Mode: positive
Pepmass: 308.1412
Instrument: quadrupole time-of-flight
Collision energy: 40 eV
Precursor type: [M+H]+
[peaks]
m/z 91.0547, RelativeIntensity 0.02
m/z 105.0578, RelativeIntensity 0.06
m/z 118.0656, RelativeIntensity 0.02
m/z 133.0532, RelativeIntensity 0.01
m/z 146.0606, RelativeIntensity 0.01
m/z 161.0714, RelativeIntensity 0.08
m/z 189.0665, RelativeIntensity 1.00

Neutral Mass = 307.1332
Precursor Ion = C15H19FN3O3+
Fragments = 161.0714 C9H9N2O+; 105.0578 C7H7N+
Formula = C15H18FN3O3
Rdbe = 8
Groups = amide; alcohol; urea; benzene ring; pyrrolidine
Smiles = O=C1NCCN1c1ccc(C(=O)N2CC(F)CC2CO)cc1
